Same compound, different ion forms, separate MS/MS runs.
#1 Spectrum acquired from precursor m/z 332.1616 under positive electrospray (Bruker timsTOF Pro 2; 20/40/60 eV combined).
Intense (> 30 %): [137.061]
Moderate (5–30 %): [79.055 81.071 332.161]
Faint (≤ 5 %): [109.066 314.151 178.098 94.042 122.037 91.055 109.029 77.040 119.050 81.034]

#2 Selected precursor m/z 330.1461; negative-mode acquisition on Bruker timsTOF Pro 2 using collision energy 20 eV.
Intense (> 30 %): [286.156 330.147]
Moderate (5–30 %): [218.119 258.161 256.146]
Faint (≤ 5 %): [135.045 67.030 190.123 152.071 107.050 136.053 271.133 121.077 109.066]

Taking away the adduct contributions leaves 331.1543 from 332.1616 as [M+H]+, 331.1534 from 330.1461 as [M-H]-.
formula: C17H21N3O4
fragments: from the [M+H]+ precursor, 314.151 C17H20N3O3+; 137.061 C8H9O2+; 109.066 C7H9O+; 81.071 C6H9+; 79.055 C6H7+
smiles: CC(C)c1occc1C(=O)N1CCC(n2cc(C(=O)O)cn2)CC1
